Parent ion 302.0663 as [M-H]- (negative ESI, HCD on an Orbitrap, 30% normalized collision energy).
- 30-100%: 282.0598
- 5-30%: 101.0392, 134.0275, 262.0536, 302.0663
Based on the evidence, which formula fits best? C13H15F2NO3S. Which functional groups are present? amide; sulfonamide; benzene ring. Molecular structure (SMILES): O=C(NS(=O)(=O)C1(C)CC1)C(F)(F)Cc1ccccc1.
